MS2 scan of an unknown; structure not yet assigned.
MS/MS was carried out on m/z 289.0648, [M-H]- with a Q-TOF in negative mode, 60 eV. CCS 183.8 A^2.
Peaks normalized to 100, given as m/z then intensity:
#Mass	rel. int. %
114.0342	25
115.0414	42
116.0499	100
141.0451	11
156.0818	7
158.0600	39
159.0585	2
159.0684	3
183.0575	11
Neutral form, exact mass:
290.0725
Which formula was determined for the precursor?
C14H13N2O3S-
Molecular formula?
C14H14N2O3S
What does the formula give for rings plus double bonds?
9
Translate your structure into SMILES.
O=C(NC1(C(=O)O)CCSC1)c1ccc2cc[nH]c2c1
